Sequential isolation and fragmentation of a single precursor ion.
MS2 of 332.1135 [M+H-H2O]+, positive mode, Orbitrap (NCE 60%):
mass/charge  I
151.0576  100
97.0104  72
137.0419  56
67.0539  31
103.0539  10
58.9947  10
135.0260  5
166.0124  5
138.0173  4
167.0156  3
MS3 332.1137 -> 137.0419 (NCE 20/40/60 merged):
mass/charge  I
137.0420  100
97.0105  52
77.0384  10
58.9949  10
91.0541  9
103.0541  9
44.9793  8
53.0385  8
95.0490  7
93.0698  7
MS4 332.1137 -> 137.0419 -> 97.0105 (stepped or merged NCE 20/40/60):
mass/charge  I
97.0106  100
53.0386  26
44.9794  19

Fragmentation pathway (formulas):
C18H22NOS2+ -(C10H13NOS)-> C8H9S+ -(C3H4)-> C5H5S+
Provide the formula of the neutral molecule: C18H23NO2S2
Write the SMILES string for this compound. CC(O)(CNC(=O)C1(c2cccs2)CCCC1)Cc1ccsc1
What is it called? N-{2-hydroxy-2-[(thiophen-3-yl)methyl]propyl}-1-(thiophen-2-yl)cyclopentane-1-carboxamide
